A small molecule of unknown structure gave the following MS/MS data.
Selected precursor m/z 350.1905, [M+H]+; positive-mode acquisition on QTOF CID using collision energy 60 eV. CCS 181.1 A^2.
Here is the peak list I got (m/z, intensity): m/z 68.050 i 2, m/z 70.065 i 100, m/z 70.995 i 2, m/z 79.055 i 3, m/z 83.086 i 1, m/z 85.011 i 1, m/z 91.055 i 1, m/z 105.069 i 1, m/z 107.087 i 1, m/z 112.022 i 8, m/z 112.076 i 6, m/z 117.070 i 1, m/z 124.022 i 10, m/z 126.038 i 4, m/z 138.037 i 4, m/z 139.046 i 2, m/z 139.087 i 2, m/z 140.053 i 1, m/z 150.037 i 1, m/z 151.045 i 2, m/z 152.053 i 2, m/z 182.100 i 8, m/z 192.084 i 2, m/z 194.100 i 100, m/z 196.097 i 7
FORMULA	C18H27N3O2S
GROUPS	amide; pyrrolidine; thiazole
SMILES	CC(=O)N1CCCC1C(=O)NCCc1nc(C2CCCCC2)cs1
